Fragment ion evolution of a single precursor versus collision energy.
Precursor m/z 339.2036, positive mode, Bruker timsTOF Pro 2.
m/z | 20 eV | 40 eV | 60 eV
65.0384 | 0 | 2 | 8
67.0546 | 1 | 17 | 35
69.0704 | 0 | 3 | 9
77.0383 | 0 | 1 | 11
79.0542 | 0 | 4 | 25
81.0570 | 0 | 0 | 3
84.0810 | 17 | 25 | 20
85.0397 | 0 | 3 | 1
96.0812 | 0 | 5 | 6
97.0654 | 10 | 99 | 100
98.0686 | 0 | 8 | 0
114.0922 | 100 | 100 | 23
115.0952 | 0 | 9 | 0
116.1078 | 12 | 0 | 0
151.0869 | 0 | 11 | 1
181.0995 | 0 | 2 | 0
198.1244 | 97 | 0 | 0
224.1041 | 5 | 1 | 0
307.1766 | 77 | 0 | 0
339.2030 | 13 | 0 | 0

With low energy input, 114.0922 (C6H12NO+) is the prominent product ion; with high energy input, 97.0654 (C6H9O+) is.
{"adduct": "[M+H]+", "fragments": "307.1766 C15H23N4O3+, 198.1244 C9H16N3O2+, 151.0869 C8H11N2O+, 116.1078 C6H14NO+, 114.0922 C6H12NO+, 97.0654 C6H9O+, 84.0810 C5H10N+, 79.0542 C6H7+", "formula": "C16H26N4O4", "smiles": "COC1(CNC(=O)NC(c2nc(C)no2)C2CCOCC2)CCC1"}
